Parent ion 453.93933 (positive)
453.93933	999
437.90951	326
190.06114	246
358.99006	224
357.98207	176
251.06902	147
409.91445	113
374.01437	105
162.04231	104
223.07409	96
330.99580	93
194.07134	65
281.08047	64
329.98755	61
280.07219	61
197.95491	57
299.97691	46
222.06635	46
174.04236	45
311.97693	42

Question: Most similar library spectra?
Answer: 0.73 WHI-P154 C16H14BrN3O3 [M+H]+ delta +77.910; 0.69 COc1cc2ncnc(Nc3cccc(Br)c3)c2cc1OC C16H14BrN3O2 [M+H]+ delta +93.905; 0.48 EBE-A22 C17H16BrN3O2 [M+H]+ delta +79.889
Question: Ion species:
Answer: [M+H]+
Question: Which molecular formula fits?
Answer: C16H13Br2N3O3
Question: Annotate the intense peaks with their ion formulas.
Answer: 437.90951 C15H10Br2N3O3+, 409.91445 C14H10Br2N3O2+, 358.99006 C15H10BrN3O3+, 357.98207 C15H9BrN3O3+, 190.06114 C9H8N3O2+
Question: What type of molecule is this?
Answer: Organoheterocyclic compounds > Diazanaphthalenes > Benzodiazines
Question: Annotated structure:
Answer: COc1cc2ncnc(Nc3cc(Br)c(O)c(Br)c3)c2cc1OC
Question: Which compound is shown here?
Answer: WHI-P97
Question: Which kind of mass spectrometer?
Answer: Orbitrap ID-X, MSn scans merged into one pseudo-MS2
Question: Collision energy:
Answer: stepped or merged NCE 20/40/60
